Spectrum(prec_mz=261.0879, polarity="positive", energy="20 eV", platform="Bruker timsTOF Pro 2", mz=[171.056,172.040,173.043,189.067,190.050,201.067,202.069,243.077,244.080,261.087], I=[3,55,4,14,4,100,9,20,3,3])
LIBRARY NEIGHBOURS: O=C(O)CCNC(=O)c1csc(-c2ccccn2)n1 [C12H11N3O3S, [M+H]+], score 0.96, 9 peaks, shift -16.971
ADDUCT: [M+H]+
NEUTRAL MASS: 260.0797
CANDIDATE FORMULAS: C8H15F3N2O2S (0.0 ppm), C13H12N2O4 (+3.5 ppm), C8H13ClN6O2 (+6.8 ppm), C14H13FN2S (+8.8 ppm); 28 CHNOPSFCl formulas within 10 ppm
FORMULA: C13H12N2O4
FRAGMENTS: 243.077 C13H11N2O3+, 201.067 C11H9N2O2+, 172.040 C10H6NO2+
SMILES: O=C(O)CCNC(=O)c1coc(-c2ccccc2)n1
NAME: 3-[(2-phenyl-1,3-oxazol-4-yl)formamido]propanoic acid
